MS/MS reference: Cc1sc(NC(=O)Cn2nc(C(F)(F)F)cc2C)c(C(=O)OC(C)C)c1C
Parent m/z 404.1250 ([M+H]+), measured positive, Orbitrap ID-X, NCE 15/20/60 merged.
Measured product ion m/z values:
strong (>30%): 166.0323 [C8H8NOS+] 194.0270 [C9H8NO2S+] 344.0673 [C14H13F3N3O2S+]
medium (5-30%): 184.0429 [C8H10NO2S+]
weak (<5%): 138.0372 [C7H8NS+] 322.0657 [C14H13FN3O3S+] 362.0776 [C14H15F3N3O3S+] 404.1242 [C17H21F3N3O3S+]
